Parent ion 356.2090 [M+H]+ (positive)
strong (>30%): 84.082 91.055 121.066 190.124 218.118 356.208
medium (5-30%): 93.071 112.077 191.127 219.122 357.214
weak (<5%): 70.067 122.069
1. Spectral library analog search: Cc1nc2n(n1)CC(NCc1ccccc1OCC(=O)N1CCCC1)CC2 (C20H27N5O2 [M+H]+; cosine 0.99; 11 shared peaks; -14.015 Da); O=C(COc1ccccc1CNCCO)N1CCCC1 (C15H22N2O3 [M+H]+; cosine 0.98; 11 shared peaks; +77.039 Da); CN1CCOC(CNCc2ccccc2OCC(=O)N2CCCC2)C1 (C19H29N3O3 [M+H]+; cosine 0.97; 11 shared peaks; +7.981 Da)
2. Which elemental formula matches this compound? C19H25N5O2
3. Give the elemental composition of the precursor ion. C19H26N5O2+
4. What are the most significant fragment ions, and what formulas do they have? 218.118 C13H16NO2+, 190.124 C12H16NO+, 121.066 C8H9O+
5. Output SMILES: O=C(COc1ccccc1CNC1CCc2ncnn2C1)N1CCCC1
6. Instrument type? Bruker timsTOF Pro 2
7. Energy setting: stepped 20/40/60 eV
8. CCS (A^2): 179.8
